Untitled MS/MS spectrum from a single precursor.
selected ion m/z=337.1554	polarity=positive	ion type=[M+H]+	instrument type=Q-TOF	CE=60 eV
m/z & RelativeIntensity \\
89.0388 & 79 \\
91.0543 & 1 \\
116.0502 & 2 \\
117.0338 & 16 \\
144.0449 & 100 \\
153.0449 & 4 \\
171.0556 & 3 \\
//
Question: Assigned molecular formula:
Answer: C20H20N2O3
Question: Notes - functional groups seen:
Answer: amide; benzene ring; pyridine
Question: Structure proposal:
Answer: Cc1cccc(OC(C)CNC(=O)c2cc3ccccc3c(=O)[nH]2)c1
